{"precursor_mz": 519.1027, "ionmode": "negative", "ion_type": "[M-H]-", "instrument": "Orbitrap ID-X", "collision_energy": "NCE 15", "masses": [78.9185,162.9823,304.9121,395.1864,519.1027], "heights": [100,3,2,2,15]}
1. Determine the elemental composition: C26H25BrN4O3
2. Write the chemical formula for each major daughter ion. 78.9185 Br-
3. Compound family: Organic acids and derivatives > Carboxylic acids and derivatives > Amino acids, peptides, and analogues
4. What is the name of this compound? Zaurategrast
5. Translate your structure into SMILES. O=C(O)C(Cc1ccc(Nc2nccc3ccncc23)cc1)NC1=C(Br)C(=O)C12CCCCC2
